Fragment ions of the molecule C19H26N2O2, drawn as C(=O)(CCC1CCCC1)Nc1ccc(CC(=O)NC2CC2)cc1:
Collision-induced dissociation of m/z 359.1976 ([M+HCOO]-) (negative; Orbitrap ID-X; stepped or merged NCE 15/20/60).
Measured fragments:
M/Z	Abundance
44.998	406
230.155	74
313.191	999
